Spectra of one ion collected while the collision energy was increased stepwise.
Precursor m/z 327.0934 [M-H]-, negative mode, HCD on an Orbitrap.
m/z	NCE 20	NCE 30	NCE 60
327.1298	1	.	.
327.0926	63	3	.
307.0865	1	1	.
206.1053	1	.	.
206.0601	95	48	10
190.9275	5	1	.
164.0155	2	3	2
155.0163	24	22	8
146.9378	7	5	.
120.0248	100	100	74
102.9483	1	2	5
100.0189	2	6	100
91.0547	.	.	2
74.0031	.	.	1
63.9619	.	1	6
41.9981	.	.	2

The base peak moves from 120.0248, C7H3FN-, at the lowest energy to 100.0189, C7H2N-, at the highest.
Fragments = 206.0601 C14H8NO-, 120.0248 C7H3FN-, 100.0189 C7H2N-
Formula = C21H13FN2O
Smiles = N#Cc1ccc(C(=O)Nc2ccc3c(c2)Cc2ccccc2-3)c(F)c1
Name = 4-cyano-N-(9H-fluoren-2-yl)-2-fluorobenzamide
